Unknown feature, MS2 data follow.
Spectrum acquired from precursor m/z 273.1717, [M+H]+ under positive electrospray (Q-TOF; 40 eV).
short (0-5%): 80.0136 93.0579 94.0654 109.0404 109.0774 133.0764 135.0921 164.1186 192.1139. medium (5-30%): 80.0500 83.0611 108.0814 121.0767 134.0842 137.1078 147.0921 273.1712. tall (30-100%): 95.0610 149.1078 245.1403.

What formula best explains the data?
C15H20N4O
Substructures:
amide; nitrile; piperidine; pyrazole
Report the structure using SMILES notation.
Cc1cc(C2CCCN(C(=O)C3(C#N)CCC3)C2)n[nH]1
Compound:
1-[3-(5-methyl-1H-pyrazol-3-yl)piperidine-1-carbonyl]cyclobutane-1-carbonitrile
